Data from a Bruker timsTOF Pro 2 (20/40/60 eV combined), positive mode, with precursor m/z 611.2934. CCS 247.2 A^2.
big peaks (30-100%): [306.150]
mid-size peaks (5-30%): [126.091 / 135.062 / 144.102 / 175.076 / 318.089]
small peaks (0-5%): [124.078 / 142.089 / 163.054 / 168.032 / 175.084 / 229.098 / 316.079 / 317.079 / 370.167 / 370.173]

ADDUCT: [2M+H]+
FORMULA: C17H20FNO3
FRAGMENTS: 306.150 C17H21FNO3+, 144.102 C7H14NO2+, 126.091 C7H12NO+
SMILES: CC1CN(C(=O)CC=Cc2ccc(F)cc2)CCC1C(=O)O
